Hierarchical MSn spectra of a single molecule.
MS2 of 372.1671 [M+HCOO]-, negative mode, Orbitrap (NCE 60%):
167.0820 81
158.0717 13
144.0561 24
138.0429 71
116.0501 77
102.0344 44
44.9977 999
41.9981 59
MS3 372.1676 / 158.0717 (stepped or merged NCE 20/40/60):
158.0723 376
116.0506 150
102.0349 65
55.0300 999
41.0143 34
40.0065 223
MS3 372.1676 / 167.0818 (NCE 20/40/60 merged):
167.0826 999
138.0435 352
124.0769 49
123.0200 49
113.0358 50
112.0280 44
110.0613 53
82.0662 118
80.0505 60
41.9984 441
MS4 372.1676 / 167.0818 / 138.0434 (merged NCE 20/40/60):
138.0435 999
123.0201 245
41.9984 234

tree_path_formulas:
C18H22N5O4-, minus C9H14N2O4 gives C9H8N3-
C18H22N5O4-, minus C10H11N3O2 gives C8H11N2O2-, minus C2H5 gives C6H6N2O2-
1. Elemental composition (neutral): C17H21N5O2
2. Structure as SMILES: CNC(=O)C1CCCCN1C(=O)Cn1cnc(-c2ccccc2)n1
